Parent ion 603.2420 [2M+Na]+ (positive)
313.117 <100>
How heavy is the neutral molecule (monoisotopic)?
290.1267
Elemental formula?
C15H18N2O4
MS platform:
Bruker timsTOF Pro 2
Energy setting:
40 eV
CCS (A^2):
234.8
